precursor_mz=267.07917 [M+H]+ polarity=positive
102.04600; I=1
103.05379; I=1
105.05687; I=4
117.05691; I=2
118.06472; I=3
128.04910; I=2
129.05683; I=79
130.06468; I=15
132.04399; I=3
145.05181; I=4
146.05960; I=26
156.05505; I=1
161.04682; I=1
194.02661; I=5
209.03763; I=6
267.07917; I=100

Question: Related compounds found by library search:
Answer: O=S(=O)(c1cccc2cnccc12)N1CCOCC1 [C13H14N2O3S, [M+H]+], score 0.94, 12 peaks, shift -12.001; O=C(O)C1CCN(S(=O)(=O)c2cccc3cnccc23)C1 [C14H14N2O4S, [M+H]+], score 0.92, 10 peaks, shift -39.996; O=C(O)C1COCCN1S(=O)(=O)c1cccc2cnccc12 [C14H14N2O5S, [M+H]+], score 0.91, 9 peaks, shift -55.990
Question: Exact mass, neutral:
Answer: 266.0725
Question: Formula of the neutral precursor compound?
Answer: C12H14N2O3S
Question: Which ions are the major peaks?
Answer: 209.03763 C9H9N2O2S+, 130.06468 C9H8N+, 129.05683 C9H7N+
Question: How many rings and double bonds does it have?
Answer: 7
Question: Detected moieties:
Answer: methoxy; sulfonamide; benzene ring; pyridine
Question: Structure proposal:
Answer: N(CCOC)S(=O)(=O)c1cccc2cnccc12
Question: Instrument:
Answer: Orbitrap ID-X
Question: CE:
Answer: merged NCE 20/45/60
